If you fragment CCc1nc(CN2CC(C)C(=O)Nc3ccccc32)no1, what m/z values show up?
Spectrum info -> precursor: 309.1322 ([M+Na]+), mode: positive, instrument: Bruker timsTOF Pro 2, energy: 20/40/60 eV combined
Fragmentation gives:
**intense (> 30 %)** 133.077; 189.103; 309.134
**moderate (5–30 %)** 106.065; 119.060; 133.082; 211.083
